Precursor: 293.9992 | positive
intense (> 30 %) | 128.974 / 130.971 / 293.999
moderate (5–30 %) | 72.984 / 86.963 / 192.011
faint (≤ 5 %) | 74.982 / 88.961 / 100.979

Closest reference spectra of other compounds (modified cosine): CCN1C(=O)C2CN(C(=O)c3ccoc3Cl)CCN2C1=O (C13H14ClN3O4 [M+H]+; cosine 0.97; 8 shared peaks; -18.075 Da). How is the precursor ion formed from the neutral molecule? [M+H-CH3OH]+. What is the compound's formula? C14H12ClNO4S. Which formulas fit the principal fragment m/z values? 192.011 C9H6NO2S+; 128.974 C5H2ClO2+; 72.984 C3H2Cl+. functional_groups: ester; amide; methoxy; furan; thiophene; aryl chloride. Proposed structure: COC(=O)c1c(NC(=O)c2ccoc2Cl)sc2c1CCC2. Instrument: Bruker timsTOF Pro 2. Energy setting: stepped 20/40/60 eV. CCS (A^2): 158.6.
